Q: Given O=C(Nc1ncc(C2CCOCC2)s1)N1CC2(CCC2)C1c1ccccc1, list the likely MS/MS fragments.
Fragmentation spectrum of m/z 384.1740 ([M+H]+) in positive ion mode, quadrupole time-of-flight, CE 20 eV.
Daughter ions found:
384.175	16 "C21H26N3O2S+"
240.081	100
228.081	18
211.054	61
185.075	56 "C8H13N2OS+"
174.129	13 "C12H16N+"
157.102	32 "C12H13+"
129.071	13 "C10H9+"
CCS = 197.6
